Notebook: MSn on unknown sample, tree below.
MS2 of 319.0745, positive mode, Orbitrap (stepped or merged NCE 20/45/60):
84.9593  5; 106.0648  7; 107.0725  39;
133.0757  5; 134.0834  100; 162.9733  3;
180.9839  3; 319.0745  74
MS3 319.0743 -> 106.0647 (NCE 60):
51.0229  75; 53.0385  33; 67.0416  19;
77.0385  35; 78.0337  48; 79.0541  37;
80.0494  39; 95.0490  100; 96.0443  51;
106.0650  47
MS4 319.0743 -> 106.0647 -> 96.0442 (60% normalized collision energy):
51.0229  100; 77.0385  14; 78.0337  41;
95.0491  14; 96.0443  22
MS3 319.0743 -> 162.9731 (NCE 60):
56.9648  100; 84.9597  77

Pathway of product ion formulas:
C15H15N2O4S+ -(C8H7NO4S)-> C7H8N+
C15H15N2O4S+ -(C8H14NO2)-> C7HNO2S+
Q: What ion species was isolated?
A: [M+H]+
Q: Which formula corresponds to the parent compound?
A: C15H14N2O4S
Q: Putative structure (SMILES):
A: C1Oc2cccc(S(=O)(=O)Nc3cnc4c(c3)CCC4)c2O1
